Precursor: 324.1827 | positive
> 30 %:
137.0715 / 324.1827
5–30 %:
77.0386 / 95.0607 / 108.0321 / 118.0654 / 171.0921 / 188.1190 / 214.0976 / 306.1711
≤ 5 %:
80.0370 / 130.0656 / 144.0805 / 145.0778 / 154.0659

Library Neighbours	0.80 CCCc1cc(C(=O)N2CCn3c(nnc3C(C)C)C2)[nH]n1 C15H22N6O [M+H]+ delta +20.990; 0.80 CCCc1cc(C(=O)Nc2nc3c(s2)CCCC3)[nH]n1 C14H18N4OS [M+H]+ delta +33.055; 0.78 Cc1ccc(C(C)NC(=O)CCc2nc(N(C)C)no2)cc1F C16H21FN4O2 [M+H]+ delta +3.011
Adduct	[M+H]+
Formula	C18H21N5O
Fragments	188.1190 C11H14N3+, 171.0921 C11H11N2+, 137.0715 C7H9N2O+, 95.0607 C5H7N2+, 77.0386 C6H5+
Smiles	CCCc1cc(C(=O)Nc2c(C)nn(-c3ccccc3)c2C)[nH]n1
Instrument	Bruker timsTOF Pro 2
Collision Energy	stepped 20/40/60 eV
Ccs	188.2
